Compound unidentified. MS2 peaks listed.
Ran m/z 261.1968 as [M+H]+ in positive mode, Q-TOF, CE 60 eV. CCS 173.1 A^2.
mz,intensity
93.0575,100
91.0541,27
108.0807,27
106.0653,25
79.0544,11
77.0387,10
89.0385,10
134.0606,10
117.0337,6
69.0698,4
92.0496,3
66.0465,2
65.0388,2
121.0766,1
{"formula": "C16H24N2O", "smiles": "Cc1ccc(C(N)=O)cc1NCCCC1CCCC1"}
